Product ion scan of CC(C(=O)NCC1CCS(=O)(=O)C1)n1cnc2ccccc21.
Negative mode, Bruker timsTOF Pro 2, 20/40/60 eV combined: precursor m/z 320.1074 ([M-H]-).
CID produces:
strong (>30%): 320.108 117.046
medium (5-30%): 256.147 254.130
weak (<5%): 188.083 63.963
CCS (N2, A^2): 176.8
